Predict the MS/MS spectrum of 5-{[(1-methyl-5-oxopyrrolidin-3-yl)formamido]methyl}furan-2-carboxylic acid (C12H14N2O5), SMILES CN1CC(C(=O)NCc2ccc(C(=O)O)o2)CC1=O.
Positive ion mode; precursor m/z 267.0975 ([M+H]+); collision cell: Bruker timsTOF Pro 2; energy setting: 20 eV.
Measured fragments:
- > 30 %: 249.088 125.025 267.099
- 5–30 %: 109.030 124.040 81.035 220.061 224.056 223.109 206.045
- ≤ 5 %: 155.083 126.056 98.062 138.056
